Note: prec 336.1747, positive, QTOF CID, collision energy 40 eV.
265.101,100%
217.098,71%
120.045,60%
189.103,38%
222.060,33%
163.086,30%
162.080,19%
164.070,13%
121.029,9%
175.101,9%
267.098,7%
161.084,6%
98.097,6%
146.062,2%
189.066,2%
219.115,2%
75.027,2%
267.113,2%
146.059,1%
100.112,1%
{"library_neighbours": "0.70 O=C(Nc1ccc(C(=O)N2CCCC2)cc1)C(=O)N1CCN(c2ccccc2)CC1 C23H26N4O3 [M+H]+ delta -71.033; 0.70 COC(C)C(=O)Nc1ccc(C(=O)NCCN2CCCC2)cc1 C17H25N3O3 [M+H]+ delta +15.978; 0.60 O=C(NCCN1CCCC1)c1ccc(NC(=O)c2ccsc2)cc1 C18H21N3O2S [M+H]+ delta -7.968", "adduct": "[M+H]+", "formula": "C17H25N3O2S", "fragments": "265.101 C13H17N2O2S+; 217.098 C12H13N2O2+; 120.045 C7H6NO+", "neutral_losses": "C4H9N (pyrrolidine) to 265.101", "smiles": "CSC(C)C(=O)Nc1ccc(C(=O)NCCN2CCCC2)cc1"}
